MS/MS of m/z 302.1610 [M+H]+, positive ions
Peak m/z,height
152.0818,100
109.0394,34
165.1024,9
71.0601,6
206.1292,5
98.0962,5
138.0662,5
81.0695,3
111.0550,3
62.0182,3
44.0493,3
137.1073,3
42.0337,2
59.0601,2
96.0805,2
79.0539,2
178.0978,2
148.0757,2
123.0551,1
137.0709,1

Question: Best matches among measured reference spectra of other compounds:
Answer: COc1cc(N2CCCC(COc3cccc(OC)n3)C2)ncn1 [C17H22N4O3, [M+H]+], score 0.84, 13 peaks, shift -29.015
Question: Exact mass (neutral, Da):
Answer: 301.1539
Question: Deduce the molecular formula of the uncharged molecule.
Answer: C15H19N5O2
Question: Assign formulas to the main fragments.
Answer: 206.1292 C11H16N3O+; 165.1024 C9H13N2O+; 152.0818 C7H10N3O+; 138.0662 C6H8N3O+; 109.0394 C5H5N2O+; 98.0962 C6H12N+
Question: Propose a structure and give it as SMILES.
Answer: Cn1cnc(N2CCCC(COc3ncccn3)C2)cc1=O
Question: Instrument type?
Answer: Orbitrap ID-X
Question: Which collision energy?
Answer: NCE 60
